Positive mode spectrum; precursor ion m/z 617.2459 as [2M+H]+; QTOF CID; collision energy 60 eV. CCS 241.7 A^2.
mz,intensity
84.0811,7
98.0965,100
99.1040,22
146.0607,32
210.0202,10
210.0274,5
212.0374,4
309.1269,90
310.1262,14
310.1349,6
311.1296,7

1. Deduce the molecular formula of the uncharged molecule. C15H20N2O3S
2. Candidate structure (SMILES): CC1CCN(S(=O)(=O)c2ccc3c(c2)C(=O)NCC3)CC1
3. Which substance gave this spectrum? 7-[(4-methylpiperidin-1-yl)sulfonyl]-1,2,3,4-tetrahydroisoquinolin-1-one
